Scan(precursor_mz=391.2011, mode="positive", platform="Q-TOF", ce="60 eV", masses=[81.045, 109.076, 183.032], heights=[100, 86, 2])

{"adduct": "[M+H]+", "neutral_mass": "390.1935", "precursor_ion": "C19H28ClN6O+", "fragments": "109.076 C6H9N2+; 81.045 C4H5N2+", "formula": "C19H27ClN6O", "rdbe": "9", "groups": "amide; tertiary amine; pyridine; pyrazole; aryl chloride", "smiles": "CCn1cc(CN2CCCN(c3ncc(C(=O)N(C)C)cc3Cl)CC2)cn1"}
